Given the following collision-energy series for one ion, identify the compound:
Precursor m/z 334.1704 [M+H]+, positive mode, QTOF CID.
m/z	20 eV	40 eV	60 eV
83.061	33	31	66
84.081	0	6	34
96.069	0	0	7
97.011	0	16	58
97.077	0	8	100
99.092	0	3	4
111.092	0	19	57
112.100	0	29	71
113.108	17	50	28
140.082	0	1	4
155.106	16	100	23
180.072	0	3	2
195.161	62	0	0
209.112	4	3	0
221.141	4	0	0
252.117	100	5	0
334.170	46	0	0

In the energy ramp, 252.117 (C12H18N3OS+) starts as the base peak and 97.077 (C5H9N2+) ends as it.
Fragments	252.117 C12H18N3OS+, 195.161 C10H19N4+, 155.106 C7H13N3O+, 113.108 C6H13N2+, 112.100 C6H12N2+, 111.092 C6H11N2+, 97.077 C5H9N2+, 97.011 C5H5S+
Formula	C16H23N5OS
Smiles	CCN1CCN(C(=O)NCc2ccsc2)CC1c1nccn1C
Name	4-ethyl-3-(1-methyl-1H-imidazol-2-yl)-N-[(thiophen-3-yl)methyl]piperazine-1-carboxamide
